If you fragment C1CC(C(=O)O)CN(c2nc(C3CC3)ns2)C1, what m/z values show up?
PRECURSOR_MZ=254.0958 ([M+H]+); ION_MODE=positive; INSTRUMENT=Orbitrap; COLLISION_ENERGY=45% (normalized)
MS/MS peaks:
strong (>30%): 169.0429
medium (5-30%): 68.0493 81.0333 82.0649 84.0806 100.0214 109.0758 114.0370 127.0323 127.0626 142.0320 160.0425 208.0902 254.0956
weak (<5%): 53.0385 62.0058 141.0479 154.0432 155.0813 187.0534
